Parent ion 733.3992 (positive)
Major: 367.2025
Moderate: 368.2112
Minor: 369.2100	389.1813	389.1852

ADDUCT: [2M+H]+
FORMULA: C19H27FN2O4
INSTRUMENT: Bruker timsTOF Pro 2
COLLISION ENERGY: 40 eV
CCS: 256.1
